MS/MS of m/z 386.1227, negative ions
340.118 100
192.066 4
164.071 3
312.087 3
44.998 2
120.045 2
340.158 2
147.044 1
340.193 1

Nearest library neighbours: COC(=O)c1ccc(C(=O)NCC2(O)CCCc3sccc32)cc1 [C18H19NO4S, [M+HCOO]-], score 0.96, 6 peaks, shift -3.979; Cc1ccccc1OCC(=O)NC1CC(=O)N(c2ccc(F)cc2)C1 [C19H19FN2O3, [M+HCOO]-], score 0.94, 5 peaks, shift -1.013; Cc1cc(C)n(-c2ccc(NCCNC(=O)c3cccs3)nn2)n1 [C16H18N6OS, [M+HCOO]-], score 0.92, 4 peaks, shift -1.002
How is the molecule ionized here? [M+HCOO]-
Composition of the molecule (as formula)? C19H19NO5
Looking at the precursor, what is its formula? C20H20NO7-
Fragmentation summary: 340.118 C19H18NO5-; 312.087 C17H14NO5-; 192.066 C10H10NO3-; 164.071 C9H10NO2-
What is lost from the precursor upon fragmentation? CH2O2 (formic acid from the adduct) to 340.118
Please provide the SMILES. COC(=O)c1ccc(C(=O)NCC2(O)CCOc3ccccc32)cc1
Instrument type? Orbitrap ID-X
Energy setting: NCE 20
